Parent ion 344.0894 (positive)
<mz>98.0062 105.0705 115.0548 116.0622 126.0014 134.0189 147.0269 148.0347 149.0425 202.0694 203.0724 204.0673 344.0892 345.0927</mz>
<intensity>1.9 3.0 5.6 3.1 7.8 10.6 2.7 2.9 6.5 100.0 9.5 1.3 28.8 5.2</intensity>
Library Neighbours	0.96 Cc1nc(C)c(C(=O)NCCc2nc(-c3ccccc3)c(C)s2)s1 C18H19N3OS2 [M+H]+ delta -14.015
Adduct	[M+H]+
Formula	C17H17N3OS2
Fragments	202.0694 C12H12NS+, 126.0014 C5H4NOS+
Groups	amide; benzene ring; thiazole
Smiles	Cc1ncsc1C(=O)NCCc1nc(-c2ccccc2)c(C)s1
Instrument	Bruker timsTOF Pro 2
Collision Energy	stepped 20/40/60 eV
Ccs	180.3
